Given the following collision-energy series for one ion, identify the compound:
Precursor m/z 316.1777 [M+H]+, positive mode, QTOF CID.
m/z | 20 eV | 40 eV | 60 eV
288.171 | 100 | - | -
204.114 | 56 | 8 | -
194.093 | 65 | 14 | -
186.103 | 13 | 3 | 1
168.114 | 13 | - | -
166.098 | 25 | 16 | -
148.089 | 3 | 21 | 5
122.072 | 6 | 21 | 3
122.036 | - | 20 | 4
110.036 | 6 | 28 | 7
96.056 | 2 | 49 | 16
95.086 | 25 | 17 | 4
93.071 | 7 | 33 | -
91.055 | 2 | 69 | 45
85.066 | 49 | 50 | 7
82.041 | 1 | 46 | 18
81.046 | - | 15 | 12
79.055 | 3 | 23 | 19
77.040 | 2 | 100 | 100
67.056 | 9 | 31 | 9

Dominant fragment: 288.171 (C16H22N3O2+) at low energy, 77.040 (C6H5+) at high energy.
Question: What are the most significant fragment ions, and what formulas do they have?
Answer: 288.171 C16H22N3O2+, 204.114 C11H14N3O+, 194.093 C9H12N3O2+, 186.103 C11H12N3+, 168.114 C8H14N3O+, 166.098 C8H12N3O+, 148.089 C8H10N3+, 122.072 C6H8N3+
Question: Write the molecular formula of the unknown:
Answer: C16H21N5O2
Question: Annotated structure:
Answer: C#CCCC1(CCC(=O)Nc2cnn(CC3CCCO3)c2)N=N1
